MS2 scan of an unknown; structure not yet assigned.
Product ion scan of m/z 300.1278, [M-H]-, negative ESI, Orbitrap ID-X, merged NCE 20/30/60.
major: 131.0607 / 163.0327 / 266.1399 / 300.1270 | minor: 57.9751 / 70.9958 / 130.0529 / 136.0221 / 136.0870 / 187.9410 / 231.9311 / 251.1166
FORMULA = C15H19N5S
RDBE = 9
SMILES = Cc1ccc(NC(=S)NN(C)c2nc(C)cnc2C)cc1
